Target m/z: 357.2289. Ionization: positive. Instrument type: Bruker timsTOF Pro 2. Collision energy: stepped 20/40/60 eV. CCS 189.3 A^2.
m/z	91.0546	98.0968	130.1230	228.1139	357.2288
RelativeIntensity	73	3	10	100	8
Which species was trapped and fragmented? [M+H]+
Enter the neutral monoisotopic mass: 356.2212
Top-ranked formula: C20H28N4O2
Major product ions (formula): 228.1139 C13H14N3O+, 130.1230 C7H16NO+, 91.0546 C7H7+
Which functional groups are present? methoxy, urea, benzene ring, imidazole
Structure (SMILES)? COC1CCCN(C(=O)NCCc2nccn2Cc2ccccc2)CC1
